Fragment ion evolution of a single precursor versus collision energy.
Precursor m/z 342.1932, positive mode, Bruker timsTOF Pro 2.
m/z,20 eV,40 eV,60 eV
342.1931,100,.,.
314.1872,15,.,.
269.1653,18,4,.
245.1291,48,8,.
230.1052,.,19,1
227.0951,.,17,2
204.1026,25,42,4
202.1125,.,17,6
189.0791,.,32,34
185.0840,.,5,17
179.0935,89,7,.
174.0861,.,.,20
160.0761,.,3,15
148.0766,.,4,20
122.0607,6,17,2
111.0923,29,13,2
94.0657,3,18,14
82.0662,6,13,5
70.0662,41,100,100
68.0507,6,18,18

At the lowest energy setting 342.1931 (C18H24N5O2+) is the base peak; at the highest, 70.0662 (C4H8N+) is.
1. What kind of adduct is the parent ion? [M+H]+
2. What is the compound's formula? C18H23N5O2
3. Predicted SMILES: Cc1cc(C)c2c(c1)N(C(=O)c1nnn(C3CCNC3)c1C)CCO2
4. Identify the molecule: 6,8-dimethyl-4-[5-methyl-1-(pyrrolidin-3-yl)-1H-1,2,3-triazole-4-carbonyl]-3,4-dihydro-2H-1,4-benzoxazine
